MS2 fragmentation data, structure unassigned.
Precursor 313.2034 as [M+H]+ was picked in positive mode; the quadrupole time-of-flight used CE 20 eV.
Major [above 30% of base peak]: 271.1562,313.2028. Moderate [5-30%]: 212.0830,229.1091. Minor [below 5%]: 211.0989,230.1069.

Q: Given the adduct [M+H]+, what is the neutral mass? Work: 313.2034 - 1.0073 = 312.1961 Da.
My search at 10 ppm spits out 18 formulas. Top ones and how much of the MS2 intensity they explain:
C10H26ClFN8 +2.6 ppm, 97%
C18H24N4O +3.6 ppm, 98%
C8H22F2N10O +4.8 ppm, 98%
C10H28N6O3S +5.6 ppm, 98%
Rather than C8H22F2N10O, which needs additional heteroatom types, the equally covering C18H24N4O is selected (+3.6 ppm, RDBE 9).
Observed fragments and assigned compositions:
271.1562 C15H19N4O+, loss of propene (C3H6)
229.1091 C12H13N4O+, loss of C6H12
212.0830 C12H10N3O+, loss of C6H15N
Identified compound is 5-cyclopropyl-1-phenyl-N,N-bis(propan-2-yl)-1H-1,2,4-triazole-3-carboxamide; C18H24N4O; CC(C)N(C(=O)c1nc(C2CC2)n(-c2ccccc2)n1)C(C)C
